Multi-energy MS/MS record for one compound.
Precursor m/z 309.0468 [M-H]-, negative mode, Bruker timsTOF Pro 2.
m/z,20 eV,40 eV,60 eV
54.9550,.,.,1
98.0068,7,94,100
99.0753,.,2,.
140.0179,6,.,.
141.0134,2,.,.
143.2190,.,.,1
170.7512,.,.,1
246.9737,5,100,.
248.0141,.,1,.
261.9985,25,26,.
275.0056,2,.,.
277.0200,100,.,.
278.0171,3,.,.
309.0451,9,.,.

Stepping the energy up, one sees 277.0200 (C13H10ClN2OS-) lose its lead to 98.0068 (C4H4NS-).
Which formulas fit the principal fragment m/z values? 277.0200 C13H10ClN2OS-; 261.9985 C12H7ClN2OS-; 246.9737 C11H4ClN2OS-; 98.0068 C4H4NS-. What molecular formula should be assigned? C14H15ClN2O2S. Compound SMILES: c1(C)nscc1C(=O)NC(COC)c1ccc(Cl)cc1.
